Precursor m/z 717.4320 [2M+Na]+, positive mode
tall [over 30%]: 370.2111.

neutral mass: 347.2209
formula: C19H29N3O3
fragments: 370.2111 C19H29N3NaO3+
smiles: C1CCC(COC2CCN(C(=O)Nc3cc(C)cnc3OC)CC2)C1
instrument: Bruker timsTOF Pro 2
collision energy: 40 eV
ccs: 280.5
